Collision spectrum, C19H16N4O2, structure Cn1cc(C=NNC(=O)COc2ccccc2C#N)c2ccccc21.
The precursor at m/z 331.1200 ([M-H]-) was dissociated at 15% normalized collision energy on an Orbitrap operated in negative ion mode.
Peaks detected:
(118.0291 | 100) = C7H4NO- | (175.0504 | 24) | (331.1188 | 12) = C19H15N4O2- | (273.1135 | 12) = C17H13N4-
